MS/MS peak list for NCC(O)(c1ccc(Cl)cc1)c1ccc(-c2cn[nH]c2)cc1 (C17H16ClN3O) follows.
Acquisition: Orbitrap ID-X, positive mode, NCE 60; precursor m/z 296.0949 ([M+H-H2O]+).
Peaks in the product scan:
244.100 : 41.5
243.092 : 22.5
217.089 : 53.6
215.086 : 18.9
157.076 : 28.1
125.015 : 79.8
118.065 : 17.5
117.057 : 100.0
